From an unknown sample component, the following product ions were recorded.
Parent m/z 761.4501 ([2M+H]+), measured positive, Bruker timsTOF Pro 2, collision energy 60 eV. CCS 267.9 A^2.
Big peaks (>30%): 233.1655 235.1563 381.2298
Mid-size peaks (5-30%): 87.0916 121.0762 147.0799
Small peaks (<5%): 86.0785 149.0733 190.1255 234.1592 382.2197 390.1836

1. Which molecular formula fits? C22H28N4O2
2. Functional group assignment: amide; benzene ring; piperazine; pyrazole
3. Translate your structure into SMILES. n1cc2c([nH]1)CC(C(=O)N1CCN(C(=O)CCCc3ccccc3)CC1)CC2
4. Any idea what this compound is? 4-phenyl-1-[4-(4,5,6,7-tetrahydro-1H-indazole-6-carbonyl)piperazin-1-yl]butan-1-one
